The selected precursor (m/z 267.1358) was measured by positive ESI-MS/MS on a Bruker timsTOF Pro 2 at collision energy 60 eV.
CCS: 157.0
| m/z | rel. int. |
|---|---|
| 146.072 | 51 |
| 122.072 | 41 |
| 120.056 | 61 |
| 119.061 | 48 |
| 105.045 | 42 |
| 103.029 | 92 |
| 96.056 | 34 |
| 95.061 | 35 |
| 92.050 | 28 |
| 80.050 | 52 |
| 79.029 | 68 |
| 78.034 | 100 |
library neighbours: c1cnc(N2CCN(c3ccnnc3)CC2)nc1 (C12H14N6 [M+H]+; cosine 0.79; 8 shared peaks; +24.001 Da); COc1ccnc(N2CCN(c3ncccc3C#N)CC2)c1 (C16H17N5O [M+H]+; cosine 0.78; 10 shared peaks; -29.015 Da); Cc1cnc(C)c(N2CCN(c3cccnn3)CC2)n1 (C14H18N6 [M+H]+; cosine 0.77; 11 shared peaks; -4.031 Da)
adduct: [M+H]+
candidate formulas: C16H17F3 (+1.1 ppm), C14H14N6 (+2.0 ppm), C9H20FN4O2P (-8.5 ppm); 17 CHNOPSFCl formulas within 10 ppm
formula: C14H14N6
fragments: 120.056 C6H6N3+; 103.029 C6H3N2+; 80.050 C5H6N+; 79.029 C4H3N2+; 78.034 C5H4N+
smiles: N#Cc1cccnc1N1CCN(c2ncccn2)CC1
